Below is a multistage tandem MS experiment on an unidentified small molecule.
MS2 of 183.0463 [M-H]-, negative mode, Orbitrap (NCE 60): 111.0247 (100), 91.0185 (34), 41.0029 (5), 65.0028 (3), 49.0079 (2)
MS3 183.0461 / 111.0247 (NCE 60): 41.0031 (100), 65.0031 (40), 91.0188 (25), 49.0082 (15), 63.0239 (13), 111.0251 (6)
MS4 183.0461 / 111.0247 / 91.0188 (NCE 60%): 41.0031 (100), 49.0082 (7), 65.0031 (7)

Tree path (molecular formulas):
C9H8FO3-, minus C3H4O2 gives C6H4FO-, minus FH gives C6H3O-
{"formula": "C9H9FO3", "name": "2-(3-fluorophenoxy)propanoic acid", "smiles": "c1cc(F)cc(OC(C)C(=O)O)c1"}
